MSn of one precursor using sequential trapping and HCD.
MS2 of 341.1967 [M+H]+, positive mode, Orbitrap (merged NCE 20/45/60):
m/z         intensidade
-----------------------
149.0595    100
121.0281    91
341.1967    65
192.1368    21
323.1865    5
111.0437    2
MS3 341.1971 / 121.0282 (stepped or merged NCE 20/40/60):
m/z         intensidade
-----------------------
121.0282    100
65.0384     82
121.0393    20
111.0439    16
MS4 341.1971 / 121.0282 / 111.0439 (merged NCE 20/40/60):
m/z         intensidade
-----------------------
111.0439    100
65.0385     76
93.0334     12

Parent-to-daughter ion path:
C19H25N4O2+, minus C12H20N4 gives C7H5O2+
1. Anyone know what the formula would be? C19H24N4O2
2. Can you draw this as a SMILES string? CCOc1ccc(C(=O)NCc2ccnc(N3CCCCC3)n2)cc1
